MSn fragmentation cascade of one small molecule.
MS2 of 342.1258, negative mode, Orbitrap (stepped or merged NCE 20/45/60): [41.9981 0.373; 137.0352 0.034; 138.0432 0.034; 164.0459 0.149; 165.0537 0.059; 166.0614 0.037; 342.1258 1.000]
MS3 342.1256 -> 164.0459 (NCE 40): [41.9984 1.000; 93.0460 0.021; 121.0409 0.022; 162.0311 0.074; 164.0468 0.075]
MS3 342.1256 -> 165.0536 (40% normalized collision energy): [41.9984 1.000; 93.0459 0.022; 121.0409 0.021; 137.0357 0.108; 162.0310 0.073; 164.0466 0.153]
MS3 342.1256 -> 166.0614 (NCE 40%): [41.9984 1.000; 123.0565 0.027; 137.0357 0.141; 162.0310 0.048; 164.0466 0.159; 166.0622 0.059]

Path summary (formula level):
C18H17FN3O3- -(C11H11FO)-> C7H6N3O2-
C18H17FN3O3- -(C11H10FO)-> C7H7N3O2-
C18H17FN3O3- -(C11H9FO)-> C7H8N3O2-
1. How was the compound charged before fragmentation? [M-H]-
2. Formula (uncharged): C18H18FN3O3
3. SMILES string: O=C(C(c1ccc(F)cc1)C1CC1)N1CCc2c([nH]c(=O)[nH]c2=O)C1
